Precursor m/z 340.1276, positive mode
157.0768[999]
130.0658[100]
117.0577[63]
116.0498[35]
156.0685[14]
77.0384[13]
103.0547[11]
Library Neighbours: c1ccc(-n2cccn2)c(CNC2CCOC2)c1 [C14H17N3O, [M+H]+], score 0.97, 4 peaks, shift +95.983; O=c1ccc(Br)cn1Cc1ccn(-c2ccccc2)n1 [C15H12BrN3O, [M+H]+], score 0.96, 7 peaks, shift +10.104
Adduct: [M+H]+
Neutral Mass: 339.1195
Formula: C16H16F3N3O2
Smiles: C1C(C(F)(F)F)C(C(=O)O)CN1Cc1ccn(-c2ccccc2)n1
Instrument: Bruker timsTOF Pro 2
Collision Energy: 40 eV
Ccs: 174.2
